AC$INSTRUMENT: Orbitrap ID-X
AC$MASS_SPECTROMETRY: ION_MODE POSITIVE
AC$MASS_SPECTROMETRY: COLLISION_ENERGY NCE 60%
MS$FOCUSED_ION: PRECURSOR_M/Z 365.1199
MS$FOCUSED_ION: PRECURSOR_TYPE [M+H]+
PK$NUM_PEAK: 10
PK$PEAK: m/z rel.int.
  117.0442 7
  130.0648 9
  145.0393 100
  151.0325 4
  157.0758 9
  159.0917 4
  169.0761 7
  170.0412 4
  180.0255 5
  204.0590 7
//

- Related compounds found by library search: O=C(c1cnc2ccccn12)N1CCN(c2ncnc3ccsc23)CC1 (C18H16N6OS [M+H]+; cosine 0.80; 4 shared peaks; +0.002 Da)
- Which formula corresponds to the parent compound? C20H14F2N4O
- Which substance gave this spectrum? 4,7-difluoro-2-{1-phenyl-1H,4H,5H,6H-pyrrolo[3,4-c]pyrazole-5-carbonyl}-1H-indole
- Structure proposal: O=C(c1cc2c(F)ccc(F)c2[nH]1)N1Cc2cnn(-c3ccccc3)c2C1
